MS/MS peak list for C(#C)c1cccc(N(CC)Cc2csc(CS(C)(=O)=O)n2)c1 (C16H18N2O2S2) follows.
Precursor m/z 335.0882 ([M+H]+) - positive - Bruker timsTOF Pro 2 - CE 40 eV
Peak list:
(110.0067, 16); (111.0146, 100); (130.0661, 15); (182.0971, 19); (189.9999, 31); (210.1157, 16); (227.0639, 35); (255.0953, 72)
